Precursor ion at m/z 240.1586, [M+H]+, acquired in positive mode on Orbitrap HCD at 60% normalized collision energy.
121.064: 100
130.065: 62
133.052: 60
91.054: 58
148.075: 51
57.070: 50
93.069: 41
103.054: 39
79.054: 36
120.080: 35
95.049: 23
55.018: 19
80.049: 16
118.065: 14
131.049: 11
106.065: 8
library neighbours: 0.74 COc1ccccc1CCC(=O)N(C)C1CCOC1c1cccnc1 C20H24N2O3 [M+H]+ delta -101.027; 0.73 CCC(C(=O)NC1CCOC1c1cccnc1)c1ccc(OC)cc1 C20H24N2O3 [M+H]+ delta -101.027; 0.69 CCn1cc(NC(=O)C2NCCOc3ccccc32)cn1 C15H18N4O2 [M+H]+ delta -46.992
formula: C13H21NO3
fragments: 133.052 C8H7NO+; 130.065 C9H8N+; 121.064 C8H9O+
class: Benzene and substituted derivatives / Benzyl alcohols
name: Salbutamol
smiles: CC(C)(C)NCC(O)c1ccc(O)c(CO)c1
